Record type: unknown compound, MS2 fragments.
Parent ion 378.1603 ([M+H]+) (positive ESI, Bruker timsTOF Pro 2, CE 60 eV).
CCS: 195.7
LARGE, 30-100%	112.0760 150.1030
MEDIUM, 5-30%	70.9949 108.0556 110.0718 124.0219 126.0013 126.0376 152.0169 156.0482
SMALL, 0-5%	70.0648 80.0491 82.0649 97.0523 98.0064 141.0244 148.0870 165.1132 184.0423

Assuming [M+H]+, what neutral mass results? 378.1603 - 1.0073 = 377.1530 Da.
Taking C17H23N5O3S from the 94 candidates at 10 ppm (+2.3 ppm error, RDBE 9).
Main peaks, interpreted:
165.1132 C8H13N4+, loss of C9H11NO3S
156.0482 C7H10NOS+, loss of C10H14N4O2
152.0169 C7H6NOS+, loss of C10H18N4O2
150.1030 C8H12N3+, loss of C9H12N2O3S
126.0376 C6H8NS+, loss of C11H16N4O3
126.0013 C5H4NOS+, loss of C12H20N4O2
124.0219 C6H6NS+, loss of C11H18N4O3
110.0718 C5H8N3+, loss of C12H16N2O3S
108.0556 C5H6N3+, loss of C12H18N2O3S
Fragments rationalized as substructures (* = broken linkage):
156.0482 *c1sc(C(C)OC)nc1C
152.0169 *C(=O)c1sc(C(*)C)nc1C
126.0376 *c1sc(C(*)C)nc1C
126.0013 *C(=O)c1sc(*)nc1C
The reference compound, COC(C)c1nc(C)c(C(=O)NC2CCCN(c3ccn(C)n3)C2=O)s1, has the formula C17H23N5O3S.
